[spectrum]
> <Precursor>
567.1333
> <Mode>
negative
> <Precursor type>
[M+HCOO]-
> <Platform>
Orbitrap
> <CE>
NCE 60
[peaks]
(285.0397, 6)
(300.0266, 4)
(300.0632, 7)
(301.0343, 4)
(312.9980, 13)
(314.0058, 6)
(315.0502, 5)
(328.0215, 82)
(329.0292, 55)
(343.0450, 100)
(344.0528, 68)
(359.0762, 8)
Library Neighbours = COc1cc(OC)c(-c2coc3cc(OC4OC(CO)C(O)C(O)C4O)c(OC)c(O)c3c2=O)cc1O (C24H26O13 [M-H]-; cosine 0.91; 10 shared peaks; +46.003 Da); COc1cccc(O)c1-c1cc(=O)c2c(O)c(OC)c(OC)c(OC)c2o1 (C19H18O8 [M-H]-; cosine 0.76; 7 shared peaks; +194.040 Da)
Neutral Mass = 522.1373
Formula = C24H26O13
Precursor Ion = C25H27O15-
Smiles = COc1cc(-c2coc3cc(OC4OC(CO)C(O)C(O)C4O)c(OC)c(O)c3c2=O)cc(O)c1OC
Name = Iridin
Main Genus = Iris
